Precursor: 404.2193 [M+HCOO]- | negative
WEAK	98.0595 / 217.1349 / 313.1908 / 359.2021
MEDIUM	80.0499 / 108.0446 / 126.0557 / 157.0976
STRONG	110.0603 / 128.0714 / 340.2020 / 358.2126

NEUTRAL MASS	359.2209
FORMULA	C20H29N3O3
FRAGMENTS	358.2126 C20H28N3O3-, 340.2020 C20H26N3O2-, 128.0714 C6H10NO2-, 126.0557 C6H8NO2-, 110.0603 C6H8NO-
NEUTRAL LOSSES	CH2O2 (formic acid from the adduct) to 358.2126
SMILES	NC(=O)C1(CNC(=O)C2CCCN(Cc3ccccc3)C2)CCOCC1
NAME	1-benzyl-N-[(4-carbamoyloxan-4-yl)methyl]piperidine-3-carboxamide
INSTRUMENT	Bruker timsTOF Pro 2
COLLISION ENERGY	40 eV
CCS	212.2
